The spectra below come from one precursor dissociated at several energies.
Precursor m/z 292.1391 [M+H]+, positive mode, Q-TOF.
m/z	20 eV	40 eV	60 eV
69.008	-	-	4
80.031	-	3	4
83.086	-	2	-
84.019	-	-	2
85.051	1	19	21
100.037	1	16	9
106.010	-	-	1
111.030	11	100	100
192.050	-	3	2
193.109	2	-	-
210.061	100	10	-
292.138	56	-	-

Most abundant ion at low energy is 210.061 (C5H7F3N5O+); at high energy it is 111.030 (C3H3N4O+).
Question: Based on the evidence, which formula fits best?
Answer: C11H16F3N5O
Question: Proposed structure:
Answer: O=C(NCC(F)(F)F)Nc1ncn(C2CCCCC2)n1
